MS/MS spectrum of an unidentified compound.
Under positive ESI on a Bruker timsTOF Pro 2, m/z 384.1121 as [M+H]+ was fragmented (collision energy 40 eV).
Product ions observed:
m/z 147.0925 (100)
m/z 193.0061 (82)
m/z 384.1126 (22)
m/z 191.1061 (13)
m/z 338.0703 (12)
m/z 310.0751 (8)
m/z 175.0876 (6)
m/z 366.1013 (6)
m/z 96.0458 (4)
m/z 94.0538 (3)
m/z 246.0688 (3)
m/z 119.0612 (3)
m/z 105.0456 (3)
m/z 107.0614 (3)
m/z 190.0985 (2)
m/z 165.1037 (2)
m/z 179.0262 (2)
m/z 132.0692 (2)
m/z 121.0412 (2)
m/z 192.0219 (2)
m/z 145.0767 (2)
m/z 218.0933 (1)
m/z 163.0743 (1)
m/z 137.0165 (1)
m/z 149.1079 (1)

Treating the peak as [M+H]+ leaves a neutral of 384.1121 - 1.0073 = 383.1048 Da.
Elemental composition C20H18ClN3O3 (+3.0 ppm, RDBE 13), picked from 139 formulas within 10 ppm.
Interpreting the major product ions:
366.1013 C20H17ClN3O2+, loss of water (H2O)
338.0703 C18H13ClN3O2+, loss of C2H6O
310.0751 C17H13ClN3O+, loss of C3H6O2
193.0061 C10H6ClO2+, loss of C10H13N3O
147.0925 C9H11N2+, loss of C11H8ClNO3
Portions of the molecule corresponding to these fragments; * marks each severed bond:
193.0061 *C(=O)c1oc2ccc(Cl)cc2c1C
The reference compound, c1c(Cl)ccc2oc(C(=O)NC3CCCN(c4cccnc4)C3=O)c(C)c12, has the formula C20H18ClN3O3.
